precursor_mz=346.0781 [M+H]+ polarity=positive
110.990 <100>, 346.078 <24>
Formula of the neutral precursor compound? C17H16ClN3OS
Annotated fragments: 110.990 C5H3OS+
Translate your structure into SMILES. N#Cc1ccc(N2CCCN(C(=O)c3ccsc3)CC2)cc1Cl
Instrument: Bruker timsTOF Pro 2
CE: 20 eV
CCS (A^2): 173.8
